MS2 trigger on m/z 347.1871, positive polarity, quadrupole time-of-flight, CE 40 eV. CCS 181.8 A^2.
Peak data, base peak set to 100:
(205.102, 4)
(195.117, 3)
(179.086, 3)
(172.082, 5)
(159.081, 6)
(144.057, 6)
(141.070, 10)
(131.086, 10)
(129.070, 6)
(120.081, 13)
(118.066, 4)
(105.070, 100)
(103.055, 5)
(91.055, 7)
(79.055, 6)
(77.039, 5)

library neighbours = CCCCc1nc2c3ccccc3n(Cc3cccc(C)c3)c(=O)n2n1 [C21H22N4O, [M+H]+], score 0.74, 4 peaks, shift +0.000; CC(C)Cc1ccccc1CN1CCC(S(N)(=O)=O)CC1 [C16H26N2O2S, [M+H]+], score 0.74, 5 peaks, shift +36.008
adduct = [M+H]+
formula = C21H22N4O
name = 2-(2-methylphenyl)-N-({3-[(1H-1,2,4-triazol-1-yl)methyl]phenyl}methyl)cyclopropane-1-carboxamide
smiles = Cc1ccccc1C1CC1C(=O)NCc1cccc(Cn2cncn2)c1
